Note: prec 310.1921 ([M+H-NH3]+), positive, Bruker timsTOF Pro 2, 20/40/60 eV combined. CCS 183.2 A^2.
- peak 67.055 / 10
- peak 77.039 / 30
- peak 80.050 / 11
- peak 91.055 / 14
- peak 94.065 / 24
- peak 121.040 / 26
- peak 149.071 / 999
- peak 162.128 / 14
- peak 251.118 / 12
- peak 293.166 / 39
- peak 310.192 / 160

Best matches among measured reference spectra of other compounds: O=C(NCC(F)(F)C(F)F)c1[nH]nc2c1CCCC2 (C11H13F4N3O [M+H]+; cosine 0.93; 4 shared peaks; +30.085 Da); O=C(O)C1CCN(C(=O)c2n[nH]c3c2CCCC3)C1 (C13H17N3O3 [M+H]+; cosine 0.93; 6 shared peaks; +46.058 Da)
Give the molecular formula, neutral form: C19H26N4O
PRECURSOR_FORMULA: C19H24N3O+
What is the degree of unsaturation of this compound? 9
Structure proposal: CC(C)c1ccc(C(N)CNC(=O)c2n[nH]c3c2CCCC3)cc1
